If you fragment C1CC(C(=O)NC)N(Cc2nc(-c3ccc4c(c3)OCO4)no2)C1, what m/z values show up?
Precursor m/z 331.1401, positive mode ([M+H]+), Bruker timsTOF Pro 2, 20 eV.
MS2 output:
331.1411 8 C16H19N4O4+
272.1037 12 C14H14N3O3+
141.1029 100 C7H13N2O+
70.0662 6 C4H8N+
CCS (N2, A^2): 179.8
